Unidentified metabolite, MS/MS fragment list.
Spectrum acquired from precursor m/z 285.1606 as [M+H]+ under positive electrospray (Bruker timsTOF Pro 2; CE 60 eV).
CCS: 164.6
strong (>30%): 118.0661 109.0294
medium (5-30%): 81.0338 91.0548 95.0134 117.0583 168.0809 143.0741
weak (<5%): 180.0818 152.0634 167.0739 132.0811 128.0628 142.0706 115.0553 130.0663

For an [M+H]+ ion, the uncharged species has mass 285.1606 - 1.0073 = 284.1533 Da.
The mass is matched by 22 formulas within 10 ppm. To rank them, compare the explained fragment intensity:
C17H20N2O2 +3.0 ppm, 99%
C14H24N2O2S -8.9 ppm, 87%
C14H21FN2O3 -1.0 ppm, 85%
C12H21ClN6 +6.0 ppm, 85%
C10H17FN8O +8.4 ppm, 77%
Consensus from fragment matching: C17H20N2O2 (+3.0 ppm error, RDBE 9).
Sub-formulas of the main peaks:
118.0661 C8H8N+, loss of C9H13NO2
109.0294 C6H5O2+, loss of C11H16N2
95.0134 C5H3O2+, loss of C12H18N2
91.0548 C7H7+, loss of C10H14N2O2; benzyl/tropylium
81.0338 C5H5O+, loss of C12H16N2O
Annotated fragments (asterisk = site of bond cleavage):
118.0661 *C1Cc2ccccc2N1*
109.0294 *Cc1occc1C(*)=O
95.0134 *C(=O)c1ccoc1*
91.0548 *Cc1ccccc1*
Solution: N-ethyl-2-[(2-methyl-2,3-dihydro-1H-indol-1-yl)methyl]furan-3-carboxamide (C17H20N2O2), SMILES CCNC(=O)c1ccoc1CN1c2ccccc2CC1C.
